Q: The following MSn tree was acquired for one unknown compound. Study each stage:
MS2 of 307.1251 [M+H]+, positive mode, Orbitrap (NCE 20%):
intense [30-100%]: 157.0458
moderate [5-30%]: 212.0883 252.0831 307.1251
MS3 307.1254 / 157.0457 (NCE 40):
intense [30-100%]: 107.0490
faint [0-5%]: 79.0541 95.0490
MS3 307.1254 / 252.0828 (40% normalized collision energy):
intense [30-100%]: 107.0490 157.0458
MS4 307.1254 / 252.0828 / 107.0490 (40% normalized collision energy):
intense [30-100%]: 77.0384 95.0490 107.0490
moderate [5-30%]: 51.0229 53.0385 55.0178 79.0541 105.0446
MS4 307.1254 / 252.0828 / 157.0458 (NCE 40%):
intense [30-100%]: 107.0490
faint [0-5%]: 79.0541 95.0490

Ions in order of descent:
C16H17F2N2O2+, minus C8H10N2O gives C8H7F2O+
Elemental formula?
C16H16F2N2O2
Identify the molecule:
4-[(1-{[4-(difluoromethoxy)phenyl]methyl}azetidin-3-yl)oxy]pyridine
SMILES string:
FC(F)Oc1ccc(CN2CC(Oc3ccncc3)C2)cc1
